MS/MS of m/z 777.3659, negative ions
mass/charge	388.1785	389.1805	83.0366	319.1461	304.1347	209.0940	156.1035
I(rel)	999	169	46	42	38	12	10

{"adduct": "[2M-H]-", "formula": "C19H24FN5O3", "rdbe": "10", "smiles": "Cc1nnnn1C(Cc1ccc(F)cc1)C(=O)N1CCCC(CCC(=O)O)C1", "instrument": "Bruker timsTOF Pro 2", "collision_energy": "40 eV", "ccs": "262.1"}
